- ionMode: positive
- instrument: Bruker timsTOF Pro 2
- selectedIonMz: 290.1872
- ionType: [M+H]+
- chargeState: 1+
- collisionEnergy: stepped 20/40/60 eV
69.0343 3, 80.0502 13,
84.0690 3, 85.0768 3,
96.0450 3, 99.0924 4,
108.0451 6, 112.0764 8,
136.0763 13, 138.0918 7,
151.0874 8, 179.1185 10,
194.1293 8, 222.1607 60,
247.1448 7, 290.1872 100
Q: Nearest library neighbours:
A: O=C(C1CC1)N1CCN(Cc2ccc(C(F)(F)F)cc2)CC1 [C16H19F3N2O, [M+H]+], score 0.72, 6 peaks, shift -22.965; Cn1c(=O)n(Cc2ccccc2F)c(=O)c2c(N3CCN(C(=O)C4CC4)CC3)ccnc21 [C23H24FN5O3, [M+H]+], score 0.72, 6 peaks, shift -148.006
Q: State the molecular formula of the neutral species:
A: C16H23N3O2
Q: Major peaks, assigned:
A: 222.1607 C12H20N3O+, 194.1293 C10H16N3O+, 179.1185 C10H15N2O+, 136.0763 C8H10NO+, 80.0502 C5H6N+
Q: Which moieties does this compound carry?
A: amide, tertiary amine, pyridine, piperazine
Q: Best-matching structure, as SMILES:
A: CCOc1cccc(CN2CCN(C(=O)C3CC3)CC2)n1
Q: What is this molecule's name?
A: 1-cyclopropanecarbonyl-4-[(6-ethoxypyridin-2-yl)methyl]piperazine
